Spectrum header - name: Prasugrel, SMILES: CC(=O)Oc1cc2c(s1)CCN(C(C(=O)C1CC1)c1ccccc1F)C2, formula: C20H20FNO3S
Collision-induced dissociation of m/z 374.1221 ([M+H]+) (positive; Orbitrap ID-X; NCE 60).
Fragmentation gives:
strong (>30%): 109.0443 [C7H6F+] 149.0755 [C10H10F+] 177.0706 [C11H10FO+]
medium (5-30%): 129.0694 [C10H9+] 135.0599 [C9H8F+] 147.0600 [C10H8F+] 149.0395 [C9H6FO+]
weak (<5%): 134.0522 [C9H7F+]
